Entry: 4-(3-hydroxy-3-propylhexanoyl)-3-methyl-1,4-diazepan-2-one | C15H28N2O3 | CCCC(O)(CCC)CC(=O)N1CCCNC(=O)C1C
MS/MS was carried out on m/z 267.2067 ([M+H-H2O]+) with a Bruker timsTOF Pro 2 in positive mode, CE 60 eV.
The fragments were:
m/z: 69.069,77.039,79.055,83.050,84.081,85.076,86.062,91.054,93.070,95.086,96.055,97.065,97.101,105.069,108.082,110.061,111.117,112.076,127.087
Intensity: 0.06,0.11,0.07,0.21,1.00,0.10,0.41,0.09,0.10,0.14,0.07,0.06,0.14,0.07,0.07,0.09,0.11,0.12,0.47
